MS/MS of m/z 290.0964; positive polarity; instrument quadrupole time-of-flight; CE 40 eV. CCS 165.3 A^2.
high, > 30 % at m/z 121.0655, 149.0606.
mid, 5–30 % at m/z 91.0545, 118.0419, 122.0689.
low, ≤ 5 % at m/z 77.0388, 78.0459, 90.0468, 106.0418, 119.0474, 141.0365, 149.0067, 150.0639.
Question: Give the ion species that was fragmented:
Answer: [M+H]+
Question: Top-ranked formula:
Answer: C14H15N3O2S
Question: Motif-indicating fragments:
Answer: 91.0545 = benzyl/tropylium; 77.0388 = phenyl
Question: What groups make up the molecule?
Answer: ester, methoxy, thioether, benzene ring
Question: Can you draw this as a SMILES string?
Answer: COC(=O)c1ccc(CSc2nnc(C3CC3)[nH]2)cc1
